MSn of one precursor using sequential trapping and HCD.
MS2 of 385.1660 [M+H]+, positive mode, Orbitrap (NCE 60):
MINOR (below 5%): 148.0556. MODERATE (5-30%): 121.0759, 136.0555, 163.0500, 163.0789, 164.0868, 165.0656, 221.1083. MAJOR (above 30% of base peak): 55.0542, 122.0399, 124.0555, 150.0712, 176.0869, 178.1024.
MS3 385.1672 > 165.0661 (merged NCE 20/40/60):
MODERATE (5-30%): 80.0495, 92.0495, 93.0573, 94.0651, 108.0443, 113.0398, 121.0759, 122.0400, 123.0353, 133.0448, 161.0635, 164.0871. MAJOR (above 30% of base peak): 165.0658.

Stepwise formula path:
C20H22FN4O3+ -(C12H13FN2O)-> C8H9N2O2+
formula	C20H21FN4O3
smiles	C1CN(c2ccc(F)cc2)CC1CNC(=O)Nc1ccc2c(c1)oc(=O)n2C
